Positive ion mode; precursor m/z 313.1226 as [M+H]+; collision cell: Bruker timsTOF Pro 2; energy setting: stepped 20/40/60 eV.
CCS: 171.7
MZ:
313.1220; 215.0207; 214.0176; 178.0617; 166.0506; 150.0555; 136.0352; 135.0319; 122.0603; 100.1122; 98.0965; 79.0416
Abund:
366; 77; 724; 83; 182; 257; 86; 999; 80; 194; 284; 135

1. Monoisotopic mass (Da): 312.1144
2. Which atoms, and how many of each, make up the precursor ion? C14H21N2O4S+
3. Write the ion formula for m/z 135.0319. C7H5NO2+
4. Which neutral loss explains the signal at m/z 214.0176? C6H13N
5. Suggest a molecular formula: C14H20N2O4S
6. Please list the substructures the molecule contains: methoxy; sulfonamide; carbamate; benzene ring; piperidine
7. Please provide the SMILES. COC(=O)Nc1ccc(S(=O)(=O)N2CCC(C)CC2)cc1
